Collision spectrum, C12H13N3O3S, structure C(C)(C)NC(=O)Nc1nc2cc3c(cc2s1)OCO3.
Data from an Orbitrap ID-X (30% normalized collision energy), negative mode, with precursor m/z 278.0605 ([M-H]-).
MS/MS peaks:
s (> 30 %): m/z 165.012 [C7H5N2OS-] 193.007 [C8H5N2O2S-]
m (5–30 %): m/z 138.001 [C6H4NOS-] 164.004 [C7H4N2OS-]
w (≤ 5 %): m/z 119.024 278.059 [C12H12N3O3S-]
